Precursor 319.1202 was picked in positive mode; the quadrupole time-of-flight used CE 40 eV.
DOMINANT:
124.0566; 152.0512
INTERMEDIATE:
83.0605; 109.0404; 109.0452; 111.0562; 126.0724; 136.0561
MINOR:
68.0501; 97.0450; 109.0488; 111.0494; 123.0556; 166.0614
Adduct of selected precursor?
[M+H]+
neutral_monoisotopic_mass:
318.1128
Parent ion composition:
C15H16FN4O3+
Key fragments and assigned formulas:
166.0614 C7H8N3O2+; 152.0512 C8H7FNO+; 136.0561 C8H7FN+; 126.0724 C7H9FN+; 124.0566 C7H7FN+; 109.0452 C7H6F+; 83.0605 C4H7N2+
Annotation, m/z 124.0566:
C7H7FN+
To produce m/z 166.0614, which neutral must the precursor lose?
C8H8FNO
Any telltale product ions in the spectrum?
109.0452 = fluorobenzyl
Formula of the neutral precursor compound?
C15H15FN4O3
Q: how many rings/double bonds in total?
10
Assigned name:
N-[(3-cyclopropyl-1,2,4-oxadiazol-5-yl)methyl]-N'-(4-fluoro-2-methylphenyl)ethanediamide
Report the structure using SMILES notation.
Cc1cc(F)ccc1NC(=O)C(=O)NCc1nc(C2CC2)no1
